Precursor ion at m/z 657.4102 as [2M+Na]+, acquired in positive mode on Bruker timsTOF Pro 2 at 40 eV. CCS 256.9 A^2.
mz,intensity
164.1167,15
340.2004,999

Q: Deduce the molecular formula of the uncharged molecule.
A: C18H27N3O2
Q: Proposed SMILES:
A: CN(C)c1cccc(CNC(=O)CN2CCCCCCC2=O)c1
